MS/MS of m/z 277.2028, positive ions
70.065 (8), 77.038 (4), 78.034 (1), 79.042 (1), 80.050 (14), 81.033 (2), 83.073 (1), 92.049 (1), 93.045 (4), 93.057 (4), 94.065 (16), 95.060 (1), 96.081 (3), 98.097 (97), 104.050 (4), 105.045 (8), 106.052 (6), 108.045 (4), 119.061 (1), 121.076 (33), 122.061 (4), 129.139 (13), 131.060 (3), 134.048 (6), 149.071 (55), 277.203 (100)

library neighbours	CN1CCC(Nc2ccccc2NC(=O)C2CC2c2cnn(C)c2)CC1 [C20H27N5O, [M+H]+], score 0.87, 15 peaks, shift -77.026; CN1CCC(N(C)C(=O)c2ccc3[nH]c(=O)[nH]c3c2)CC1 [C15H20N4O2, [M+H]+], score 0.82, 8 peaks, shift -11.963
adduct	[M+H]+
formula	C15H24N4O
name	(1R,2R)-N-methyl-2-(1-methyl-1H-pyrazol-4-yl)-N-(1-methylpiperidin-4-yl)cyclopropane-1-carboxamide
smiles	CN1CCC(N(C)C(=O)C2CC2c2cnn(C)c2)CC1
instrument	Bruker timsTOF Pro 2
collision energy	stepped 20/40/60 eV
ccs	172.7
